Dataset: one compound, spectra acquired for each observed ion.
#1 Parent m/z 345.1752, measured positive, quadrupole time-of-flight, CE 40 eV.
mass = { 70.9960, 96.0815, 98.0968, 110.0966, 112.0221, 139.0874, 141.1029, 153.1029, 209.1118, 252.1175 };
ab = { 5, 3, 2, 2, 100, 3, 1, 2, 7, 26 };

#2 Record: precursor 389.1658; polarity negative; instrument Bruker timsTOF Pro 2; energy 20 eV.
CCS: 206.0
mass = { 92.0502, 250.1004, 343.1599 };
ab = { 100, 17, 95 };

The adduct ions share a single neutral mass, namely 344.1679 from 345.1752 as [M+H]+, 344.1676 from 389.1658 as [M+HCOO]-.
formula: C18H24N4OS
fragments: from the [M+H]+ precursor, 252.1175 C12H18N3OS+; 209.1118 C11H17N2S+; 139.0874 C7H11N2O+; 112.0221 C5H6NS+
smiles: Cc1nc(CN2CCC(CNC(=O)Nc3ccccc3)CC2)cs1
